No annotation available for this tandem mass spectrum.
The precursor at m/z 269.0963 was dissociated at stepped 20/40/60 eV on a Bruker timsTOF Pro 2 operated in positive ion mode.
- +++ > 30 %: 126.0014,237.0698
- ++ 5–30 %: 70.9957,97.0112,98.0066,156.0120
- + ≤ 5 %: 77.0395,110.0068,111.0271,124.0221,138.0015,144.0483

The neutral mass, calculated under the [M+H]+ assumption, is 269.0963 - 1.0073 = 268.0890 Da.
The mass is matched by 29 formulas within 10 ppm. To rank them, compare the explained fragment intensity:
C12H16N2O3S +3.2 ppm, 96%
C7H17ClN6OS +6.4 ppm, 52%
C10H10F2N6O +2.3 ppm, 44%
Preferred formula C12H16N2O3S -- +3.2 ppm, RDBE 6, strongest fragment support.
Assigned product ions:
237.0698 C11H13N2O2S+, loss of methanol (CH4O)
156.0120 C6H6NO2S+, loss of C6H11NO
138.0015 C6H4NOS+, loss of C6H13NO2
126.0014 C5H4NOS+, loss of C7H13NO2
98.0066 C4H4NS+, loss of C8H13NO3
Matched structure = 4-[4-(methoxymethyl)-1,3-thiazole-5-carbonyl]-7-oxa-4-azaspiro[2.5]octane, C12H16N2O3S, COCc1ncsc1C(=O)N1CCOCC12CC2
